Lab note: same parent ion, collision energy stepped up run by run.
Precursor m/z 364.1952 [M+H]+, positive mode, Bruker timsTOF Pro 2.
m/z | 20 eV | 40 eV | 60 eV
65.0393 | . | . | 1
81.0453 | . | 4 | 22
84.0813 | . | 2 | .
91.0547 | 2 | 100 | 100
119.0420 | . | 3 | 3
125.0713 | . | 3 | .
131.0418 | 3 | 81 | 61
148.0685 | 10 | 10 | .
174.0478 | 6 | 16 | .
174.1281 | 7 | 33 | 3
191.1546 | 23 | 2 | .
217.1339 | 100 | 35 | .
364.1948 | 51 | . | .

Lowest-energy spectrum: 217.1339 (C13H17N2O+) on top. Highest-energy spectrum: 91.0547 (C7H7+) on top.
Fragments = 217.1339 C13H17N2O+; 191.1546 C12H19N2+; 174.1281 C12H16N+; 174.0478 C6H6F2N3O+; 148.0685 C5H8F2N3+; 131.0418 C5H5F2N2+; 91.0547 C7H7+; 81.0453 C4H5N2+
Formula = C18H23F2N5O
Smiles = O=C(NCc1nccn1C(F)F)NC1CCCN(Cc2ccccc2)C1
